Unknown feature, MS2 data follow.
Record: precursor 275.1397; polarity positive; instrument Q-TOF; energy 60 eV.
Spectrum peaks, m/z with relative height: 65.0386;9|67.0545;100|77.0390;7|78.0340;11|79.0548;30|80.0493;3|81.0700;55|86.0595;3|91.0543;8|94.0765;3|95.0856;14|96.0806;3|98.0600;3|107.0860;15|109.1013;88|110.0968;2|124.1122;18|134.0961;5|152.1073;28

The [M+H]+ assignment implies a neutral mass of 275.1397 - 1.0073 = 274.1324 Da.
19 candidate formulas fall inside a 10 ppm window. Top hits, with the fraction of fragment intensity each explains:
C12H19FN2O4 -1.7 ppm, 98%
C15H18N2O3 +2.5 ppm, 98%
C10H19ClN6O +5.6 ppm, 98%
C9H19N6O2P +6.2 ppm, 98%
C8H15FN8O2 +8.1 ppm, 98%
Rather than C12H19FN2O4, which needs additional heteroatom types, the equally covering C15H18N2O3 is selected (+2.5 ppm, RDBE 8).
Candidate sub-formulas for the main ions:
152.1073 C9H14NO+, loss of C6H5NO2
124.1122 C8H14N+, loss of C7H5NO3
109.1013 C8H13+, loss of C7H6N2O3
107.0860 C8H11+, loss of C7H8N2O3
95.0856 C7H11+, loss of C8H8N2O3
81.0700 C6H9+, loss of C9H10N2O3
79.0548 C6H7+, loss of C9H12N2O3
78.0340 C5H4N+, loss of C10H15NO3
67.0545 C5H7+, loss of C10H12N2O3
Substructures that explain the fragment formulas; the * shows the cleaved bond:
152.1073 *C(=O)N1CCC2(CCCC2)C1
124.1122 *N1CCC2(CCCC2)C1
109.1013 *CCC1(C*)CCCC1
107.0860 *CCC1(C*)CCCC1
The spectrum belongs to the C15H18N2O3 compound c1cc(C(=O)O)ncc1C(=O)N1CCC2(CCCC2)C1.
